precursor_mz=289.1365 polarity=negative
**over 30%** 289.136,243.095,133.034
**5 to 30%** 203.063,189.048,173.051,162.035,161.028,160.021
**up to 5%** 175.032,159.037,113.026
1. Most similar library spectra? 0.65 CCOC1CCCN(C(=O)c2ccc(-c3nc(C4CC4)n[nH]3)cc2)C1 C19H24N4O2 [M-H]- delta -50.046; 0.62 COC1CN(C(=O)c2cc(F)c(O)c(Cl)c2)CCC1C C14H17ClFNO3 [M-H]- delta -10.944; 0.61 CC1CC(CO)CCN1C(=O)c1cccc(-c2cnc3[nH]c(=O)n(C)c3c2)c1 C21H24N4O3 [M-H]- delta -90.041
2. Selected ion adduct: [M-H]-
3. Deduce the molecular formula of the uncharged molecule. C16H19FN2O2
4. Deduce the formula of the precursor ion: C16H18FN2O2-
5. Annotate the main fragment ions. 243.095 C14H12FN2O-, 189.048 C10H6FN2O-, 161.028 C9H4FNO-, 160.021 C9H3FNO-, 133.034 C8H4FN-
6. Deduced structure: COCC1(C)CCN(C(=O)c2c[nH]c3cccc(F)c23)C1
7. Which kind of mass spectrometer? Bruker timsTOF Pro 2
8. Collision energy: 40 eV
9. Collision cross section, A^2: 169.6
